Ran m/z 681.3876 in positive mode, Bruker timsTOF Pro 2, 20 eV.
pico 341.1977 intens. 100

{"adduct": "[2M+H]+", "formula": "C19H24N4O2", "rdbe": "10"}
